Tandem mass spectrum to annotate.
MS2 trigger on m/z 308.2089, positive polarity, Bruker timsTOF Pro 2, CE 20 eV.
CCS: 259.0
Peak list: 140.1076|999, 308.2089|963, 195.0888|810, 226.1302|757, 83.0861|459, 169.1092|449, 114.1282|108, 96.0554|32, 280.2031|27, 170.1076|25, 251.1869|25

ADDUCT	[M+H]+
FORMULA	C15H25N5O2
SMILES	COC1CN(C(=O)N(C)C2CCCCC2)CC1c1c[nH]nn1
